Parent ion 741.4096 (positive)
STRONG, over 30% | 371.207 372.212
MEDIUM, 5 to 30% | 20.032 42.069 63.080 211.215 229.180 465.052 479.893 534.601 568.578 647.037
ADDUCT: [2M+H]+
NEUTRAL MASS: 370.2005
FORMULA: C20H26N4O3
FRAGMENTS: 371.207 C20H27N4O3+
NAME: 2-[4-(4-hydroxy-8-methylquinoline-3-carbonyl)piperazin-1-yl]-N-(propan-2-yl)acetamide
SMILES: Cc1cccc2c(O)c(C(=O)N3CCN(CC(=O)NC(C)C)CC3)cnc12
INSTRUMENT: Bruker timsTOF Pro 2
COLLISION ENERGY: 20 eV
CCS: 266.6
